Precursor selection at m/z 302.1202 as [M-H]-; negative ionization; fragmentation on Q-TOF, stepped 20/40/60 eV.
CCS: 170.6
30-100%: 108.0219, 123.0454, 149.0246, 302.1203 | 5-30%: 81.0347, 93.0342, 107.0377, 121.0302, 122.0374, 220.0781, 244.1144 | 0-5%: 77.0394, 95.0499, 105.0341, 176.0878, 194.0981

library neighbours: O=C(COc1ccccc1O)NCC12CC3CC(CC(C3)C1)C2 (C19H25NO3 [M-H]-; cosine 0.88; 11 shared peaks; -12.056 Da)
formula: C17H18FNO3
rdbe: 9
groups: amide, phenol, benzene ring, aryl fluoride
smiles: O=C(COc1ccccc1O)NCCCc1cccc(F)c1
name: N-[3-(3-fluorophenyl)propyl]-2-(2-hydroxyphenoxy)acetamide
